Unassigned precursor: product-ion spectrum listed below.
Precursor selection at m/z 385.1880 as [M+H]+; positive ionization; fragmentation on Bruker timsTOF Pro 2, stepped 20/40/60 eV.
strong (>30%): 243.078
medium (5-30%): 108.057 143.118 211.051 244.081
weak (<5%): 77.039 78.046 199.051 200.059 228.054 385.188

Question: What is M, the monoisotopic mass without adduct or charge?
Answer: 384.1798
Question: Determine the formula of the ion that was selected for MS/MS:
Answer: C20H25N4O4+
Question: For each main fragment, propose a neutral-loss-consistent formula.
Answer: 243.078 C13H11N2O3+; 143.118 C7H15N2O+; 108.057 C5H6N3+
Question: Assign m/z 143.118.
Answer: C7H15N2O+
Question: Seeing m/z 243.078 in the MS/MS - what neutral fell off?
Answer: C7H14N2O
Question: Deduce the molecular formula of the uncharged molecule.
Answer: C20H24N4O4
Question: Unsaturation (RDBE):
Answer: 11
Question: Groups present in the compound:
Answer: methoxy, tertiary amine, urea, benzene ring, pyridine, piperazine, morpholine
Question: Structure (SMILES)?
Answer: COc1ccc(Oc2ccc(NC(=O)N3CCN4CCOCC4C3)cn2)cc1
Question: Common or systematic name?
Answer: N-[6-(4-methoxyphenoxy)pyridin-3-yl]-octahydropyrazino[2,1-c][1,4]oxazine-8-carboxamide
